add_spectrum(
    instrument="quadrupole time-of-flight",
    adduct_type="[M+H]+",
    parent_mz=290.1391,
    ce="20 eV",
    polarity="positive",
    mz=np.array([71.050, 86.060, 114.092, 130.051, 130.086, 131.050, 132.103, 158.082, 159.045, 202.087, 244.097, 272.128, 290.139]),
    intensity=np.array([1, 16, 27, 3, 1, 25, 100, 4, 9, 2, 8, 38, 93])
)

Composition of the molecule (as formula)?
C16H19NO4
Precursor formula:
C16H20NO4+
Annotate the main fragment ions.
272.128 C16H18NO3+, 244.097 C14H14NO3+, 159.045 C10H7O2+, 158.082 C7H12NO3+, 132.103 C6H14NO2+, 131.050 C9H7O+, 114.092 C6H12NO+, 86.060 C4H8NO+
Losses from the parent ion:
H2O (water) to 272.128
Determine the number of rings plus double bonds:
8
Suggested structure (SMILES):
O=C(Cc1coc2ccccc12)N1CCOCC1CCO
